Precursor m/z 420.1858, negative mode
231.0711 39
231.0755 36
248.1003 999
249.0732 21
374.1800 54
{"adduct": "[M+HCOO]-", "formula": "C19H23F2N5O", "fragments": "374.1800 C19H22F2N5O-; 248.1003 C13H12F2N3-; 231.0755 C13H9F2N2-", "neutral_losses": "CH2O2 (formic acid from the adduct) to 374.1800", "smiles": "NCC1CC(NC(=O)NC2CCc3nc(-c4ccc(F)cc4F)cn3C2)C1", "instrument": "Bruker timsTOF Pro 2", "collision_energy": "40 eV", "ccs": "211.8"}
